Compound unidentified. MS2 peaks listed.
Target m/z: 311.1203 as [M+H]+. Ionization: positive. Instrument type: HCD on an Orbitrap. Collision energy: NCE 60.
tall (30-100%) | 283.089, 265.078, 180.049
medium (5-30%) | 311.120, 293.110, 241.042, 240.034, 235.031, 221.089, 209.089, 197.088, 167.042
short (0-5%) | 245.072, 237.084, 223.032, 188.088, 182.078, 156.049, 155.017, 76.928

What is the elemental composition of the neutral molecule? C15H16F2N2O3. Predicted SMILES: CCCNc1c(F)cc2c(=O)c(C(=O)O)cn(CC)c2c1F.
